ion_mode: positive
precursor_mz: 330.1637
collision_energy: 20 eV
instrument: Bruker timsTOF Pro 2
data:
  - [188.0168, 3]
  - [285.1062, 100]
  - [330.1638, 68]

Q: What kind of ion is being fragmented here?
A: [M+H]+
Q: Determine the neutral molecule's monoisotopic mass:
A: 329.1562
Q: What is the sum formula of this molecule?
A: C18H23N3OS
Q: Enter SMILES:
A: CN(C)C1CCCN(C(=O)c2nc(-c3ccccc3)cs2)CC1
